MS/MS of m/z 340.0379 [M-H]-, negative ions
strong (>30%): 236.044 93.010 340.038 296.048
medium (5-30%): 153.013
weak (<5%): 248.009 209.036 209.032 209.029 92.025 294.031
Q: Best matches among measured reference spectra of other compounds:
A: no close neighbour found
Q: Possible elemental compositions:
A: C14H10F3N3O2S (+1.7 ppm), C19H7F4NO (-3.5 ppm), C14H7F4N3O3 (+8.3 ppm); 105 CHNOPSFCl formulas within 10 ppm
Q: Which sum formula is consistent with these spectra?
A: C14H10F3N3O2S
Q: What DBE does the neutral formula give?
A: 10
Q: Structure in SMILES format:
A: O=C(Nc1cccc(C(F)(F)F)c1)c1cnc2n(c1=O)CCS2
Q: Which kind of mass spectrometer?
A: Bruker timsTOF Pro 2
Q: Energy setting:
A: stepped 20/40/60 eV
Q: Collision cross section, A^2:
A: 177.6
